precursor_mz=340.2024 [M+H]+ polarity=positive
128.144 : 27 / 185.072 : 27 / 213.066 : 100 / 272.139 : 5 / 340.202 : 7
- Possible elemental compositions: C13H25N9S (-0.7 ppm), C20H25N3O2 (+1.3 ppm), C17H26FN3O3 (-2.1 ppm), C17H29ClF3N (+3.1 ppm), C19H30ClNO2 (-4.1 ppm); 29 CHNOPSFCl formulas within 10 ppm
- Composition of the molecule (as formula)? C20H25N3O2
- Proposed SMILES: CC1CC1CN(C(=O)Cn1nc(-c2ccccc2)ccc1=O)C(C)C
- MS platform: Bruker timsTOF Pro 2
- CE: 20 eV
- CCS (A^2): 182.8
